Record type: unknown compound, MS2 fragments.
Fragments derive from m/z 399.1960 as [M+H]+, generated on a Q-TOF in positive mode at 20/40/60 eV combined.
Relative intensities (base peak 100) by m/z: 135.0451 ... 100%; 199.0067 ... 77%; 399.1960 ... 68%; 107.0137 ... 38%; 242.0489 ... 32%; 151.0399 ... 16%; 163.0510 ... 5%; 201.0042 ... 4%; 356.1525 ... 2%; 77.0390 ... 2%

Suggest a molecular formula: C19H30N2O5S
What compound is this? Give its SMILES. CC(C)CN(CC(C)C)C(=O)CN(C)S(=O)(=O)c1ccc2c(c1)OCCO2
